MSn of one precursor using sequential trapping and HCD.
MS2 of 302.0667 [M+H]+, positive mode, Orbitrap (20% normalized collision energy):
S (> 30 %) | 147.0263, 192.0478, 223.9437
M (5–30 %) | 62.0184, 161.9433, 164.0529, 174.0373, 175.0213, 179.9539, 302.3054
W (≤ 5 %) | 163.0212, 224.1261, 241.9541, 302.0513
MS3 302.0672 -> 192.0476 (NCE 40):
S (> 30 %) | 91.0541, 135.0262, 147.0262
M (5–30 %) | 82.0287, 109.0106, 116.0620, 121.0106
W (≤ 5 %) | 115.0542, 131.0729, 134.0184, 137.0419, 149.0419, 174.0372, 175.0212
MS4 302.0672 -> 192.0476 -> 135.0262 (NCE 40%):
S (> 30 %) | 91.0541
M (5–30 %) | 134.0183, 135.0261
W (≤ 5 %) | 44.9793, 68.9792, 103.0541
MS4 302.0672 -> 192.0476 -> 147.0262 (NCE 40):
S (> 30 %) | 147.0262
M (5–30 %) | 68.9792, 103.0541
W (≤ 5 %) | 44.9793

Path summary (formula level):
C16H16NOS2+ -(C6H6S)-> C10H10NOS+ -(C2H3NO)-> C8H7S+
C16H16NOS2+ -(C6H6S)-> C10H10NOS+ -(CH3NO)-> C9H7S+
FORMULA: C16H15NOS2
SMILES: O=C1NCCC1(Sc1ccccc1)Sc1ccccc1
